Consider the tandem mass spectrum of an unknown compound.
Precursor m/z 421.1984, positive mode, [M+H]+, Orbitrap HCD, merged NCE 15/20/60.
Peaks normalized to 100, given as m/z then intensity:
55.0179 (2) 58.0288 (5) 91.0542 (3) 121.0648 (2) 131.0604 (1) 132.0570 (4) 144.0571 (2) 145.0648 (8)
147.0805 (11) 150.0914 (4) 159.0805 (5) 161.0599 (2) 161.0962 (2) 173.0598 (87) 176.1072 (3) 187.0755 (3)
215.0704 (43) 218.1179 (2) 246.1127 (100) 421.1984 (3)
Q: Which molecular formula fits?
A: C22H24N6O3
Q: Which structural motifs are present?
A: amide, lactam, methoxy, benzene ring
Q: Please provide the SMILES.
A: c1(C2C(C(=O)NCc3nnnn3-c3ccccc3)CCC(=O)N2C)ccc(OC)cc1
